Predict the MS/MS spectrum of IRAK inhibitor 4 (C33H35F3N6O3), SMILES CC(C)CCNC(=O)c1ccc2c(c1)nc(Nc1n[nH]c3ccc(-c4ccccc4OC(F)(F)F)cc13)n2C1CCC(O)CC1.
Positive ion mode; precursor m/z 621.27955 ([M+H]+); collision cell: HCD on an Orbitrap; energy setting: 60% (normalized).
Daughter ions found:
ProductMz, RA
81.06957, 44.2
132.05534, 28.4
160.05019, 19.3
232.05706, 100.0
249.05254, 79.5
252.06390, 21.7
370.10858, 19.0
410.12246, 60.4
523.20540, 43.7
